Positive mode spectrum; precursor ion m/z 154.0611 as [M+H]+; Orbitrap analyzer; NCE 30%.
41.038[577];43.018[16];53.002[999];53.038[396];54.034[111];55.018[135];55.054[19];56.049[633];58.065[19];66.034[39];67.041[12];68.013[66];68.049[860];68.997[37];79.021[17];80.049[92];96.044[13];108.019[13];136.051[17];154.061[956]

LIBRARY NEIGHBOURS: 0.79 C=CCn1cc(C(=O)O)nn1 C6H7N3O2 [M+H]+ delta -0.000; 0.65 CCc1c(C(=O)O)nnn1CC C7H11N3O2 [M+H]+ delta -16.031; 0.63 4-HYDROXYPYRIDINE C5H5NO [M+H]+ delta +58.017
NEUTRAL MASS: 153.0538
CANDIDATE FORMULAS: C6H7N3O2 (0.0 ppm)
FORMULA: C6H7N3O2
PRECURSOR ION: C6H8N3O2+
FRAGMENTS: 41.038 C3H5+
SMILES: O=C(O)c1cn(C2CC2)nn1
NAME: 1-Cyclopropyl-1H-1,2,3-triazole-4-carboxylic acid
